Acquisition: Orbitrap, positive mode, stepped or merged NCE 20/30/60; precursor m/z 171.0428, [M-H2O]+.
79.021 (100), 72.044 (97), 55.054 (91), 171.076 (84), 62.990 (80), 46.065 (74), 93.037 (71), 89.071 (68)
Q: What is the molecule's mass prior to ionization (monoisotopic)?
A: 189.0538
Q: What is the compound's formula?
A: C9H7N3O2
Q: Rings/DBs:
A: 8
